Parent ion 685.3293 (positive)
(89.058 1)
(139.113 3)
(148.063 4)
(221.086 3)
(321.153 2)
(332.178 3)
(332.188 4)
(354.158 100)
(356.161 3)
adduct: [2M+Na]+
neutral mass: 331.1696
formula: C18H22FN3O2
smiles: c1cc(CC(=O)N2CCOCC2c2c(C)nn(C)c2C)ccc1F
instrument: Bruker timsTOF Pro 2
collision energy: stepped 20/40/60 eV
ccs: 245.6
